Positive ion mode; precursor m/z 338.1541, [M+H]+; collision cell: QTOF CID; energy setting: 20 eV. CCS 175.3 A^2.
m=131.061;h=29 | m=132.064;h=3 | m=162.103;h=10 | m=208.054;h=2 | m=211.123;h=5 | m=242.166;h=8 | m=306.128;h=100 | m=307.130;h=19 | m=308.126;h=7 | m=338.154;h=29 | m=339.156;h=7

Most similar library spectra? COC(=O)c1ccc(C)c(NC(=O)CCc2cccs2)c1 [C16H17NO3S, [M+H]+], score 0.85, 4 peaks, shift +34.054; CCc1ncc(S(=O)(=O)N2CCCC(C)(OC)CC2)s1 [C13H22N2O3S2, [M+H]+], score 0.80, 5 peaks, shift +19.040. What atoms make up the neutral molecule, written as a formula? C16H23N3O3S. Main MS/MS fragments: 306.128 C15H20N3O2S+, 162.103 C9H12N3+, 131.061 C8H7N2+. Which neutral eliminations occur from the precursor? CH4O (methanol) to 306.128. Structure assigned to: N-[(1H-1,3-benzodiazol-2-yl)methyl]-1-(1-methoxycyclopentyl)-N-methylmethanesulfonamide. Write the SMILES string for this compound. COC1(CS(=O)(=O)N(C)Cc2nc3ccccc3[nH]2)CCCC1.
